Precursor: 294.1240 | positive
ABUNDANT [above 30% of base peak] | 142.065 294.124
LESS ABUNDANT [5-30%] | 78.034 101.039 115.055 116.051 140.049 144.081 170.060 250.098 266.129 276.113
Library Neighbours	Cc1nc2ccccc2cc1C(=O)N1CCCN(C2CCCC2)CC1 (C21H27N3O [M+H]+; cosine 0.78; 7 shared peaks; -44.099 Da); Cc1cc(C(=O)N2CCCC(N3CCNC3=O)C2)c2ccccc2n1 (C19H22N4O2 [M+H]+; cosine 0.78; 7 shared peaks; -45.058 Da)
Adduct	[M+H]+
Candidate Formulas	C17H15N3O2 (+1.0 ppm), C9H19N5O4S (+3.2 ppm), C6H18ClF2N7O2 (-3.9 ppm), C12H21FNO4P (-8.5 ppm), C10H20N3O5P (+9.1 ppm); 27 CHNOPSFCl formulas within 10 ppm
Formula	C17H15N3O2
Precursor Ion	C17H16N3O2+
Fragments	276.113 C17H14N3O+, 250.098 C15H12N3O+, 170.060 C11H8NO+, 144.081 C10H10N+, 142.065 C10H8N+
Groups	amide; methoxy; benzene ring; pyridine
Smiles	COc1cccnc1NC(=O)c1cc(C)nc2ccccc12
Instrument	Bruker timsTOF Pro 2
Collision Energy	stepped 20/40/60 eV
Ccs	169.2
